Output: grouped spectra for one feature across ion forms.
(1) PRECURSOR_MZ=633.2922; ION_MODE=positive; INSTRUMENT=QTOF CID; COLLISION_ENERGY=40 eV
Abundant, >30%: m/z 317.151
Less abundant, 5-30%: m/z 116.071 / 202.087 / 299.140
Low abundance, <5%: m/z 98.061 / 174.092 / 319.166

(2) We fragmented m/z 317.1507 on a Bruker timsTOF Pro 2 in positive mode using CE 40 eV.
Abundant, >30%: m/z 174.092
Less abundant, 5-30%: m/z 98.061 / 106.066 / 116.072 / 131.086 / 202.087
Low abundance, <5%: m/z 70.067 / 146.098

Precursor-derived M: 316.1425 from 633.2922 as [2M+H]+, 316.1434 from 317.1507 as [M+H]+.
What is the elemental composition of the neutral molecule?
C17H20N2O4
Which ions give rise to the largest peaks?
from the [M+H]+ precursor, 202.087 C12H12NO2+; 174.092 C11H12NO+; 116.072 C5H10NO2+; 106.066 C7H8N+; 98.061 C5H8NO+
Structure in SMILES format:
O=C(O)C1CCN(C(=O)Cc2ccc(N3CCCC3=O)cc2)C1
